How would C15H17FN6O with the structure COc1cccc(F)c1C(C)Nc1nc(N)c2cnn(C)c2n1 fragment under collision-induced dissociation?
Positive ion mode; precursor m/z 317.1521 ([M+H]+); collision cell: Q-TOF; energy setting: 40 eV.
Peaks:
153.072 = 100 [C9H10FO+]
103.055 = 46 [C8H7+]
165.089 = 23
138.048 = 21
191.105 = 13 [C8H11N6+]
148.062 = 11 [C6H6N5+]
123.061 = 10 [C8H8F+]
77.039 = 8 [C6H5+]
133.066 = 7 [C9H9O+]
105.069 = 3 [C8H9+]
121.047 = 2 [C8H6F+]
97.045 = 2 [C6H6F+]
CCS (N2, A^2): 171.2
